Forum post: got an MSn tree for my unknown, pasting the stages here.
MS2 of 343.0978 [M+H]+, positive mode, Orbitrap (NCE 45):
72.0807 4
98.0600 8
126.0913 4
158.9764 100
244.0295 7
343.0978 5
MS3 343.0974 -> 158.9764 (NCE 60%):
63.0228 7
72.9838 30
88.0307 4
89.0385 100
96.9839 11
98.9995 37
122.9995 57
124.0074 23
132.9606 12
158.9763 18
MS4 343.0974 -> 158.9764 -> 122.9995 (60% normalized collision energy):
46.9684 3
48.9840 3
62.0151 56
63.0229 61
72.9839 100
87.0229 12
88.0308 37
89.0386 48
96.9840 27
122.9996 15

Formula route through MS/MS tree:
C16H21Cl2N2O2+ -(C9H16N2O2)-> C7H5Cl2+ -(ClH)-> C7H4Cl+
Elemental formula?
C16H20Cl2N2O2
Elucidated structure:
O=C(C1CN(Cc2ccc(Cl)cc2Cl)CCO1)N1CCCC1
